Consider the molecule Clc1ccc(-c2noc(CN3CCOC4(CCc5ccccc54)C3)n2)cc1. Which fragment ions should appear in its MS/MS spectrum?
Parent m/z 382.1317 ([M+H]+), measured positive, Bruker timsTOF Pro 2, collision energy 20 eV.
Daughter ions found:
peak 382.133 27; peak 236.060 6; peak 202.123 100; peak 189.116 21; peak 129.071 8
Collision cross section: 195.9
